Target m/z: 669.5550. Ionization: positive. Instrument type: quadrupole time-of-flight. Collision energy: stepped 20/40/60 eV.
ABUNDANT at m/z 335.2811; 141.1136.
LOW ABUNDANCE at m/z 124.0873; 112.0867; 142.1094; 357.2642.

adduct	[2M+H]+
neutral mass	334.2733
formula	C19H34N4O
smiles	CCC(C)(C)C1CCC(CC(=O)NCC(C)c2nncn2C)CC1
name	N-[2-(4-methyl-4H-1,2,4-triazol-3-yl)propyl]-2-[4-(2-methylbutan-2-yl)cyclohexyl]acetamide
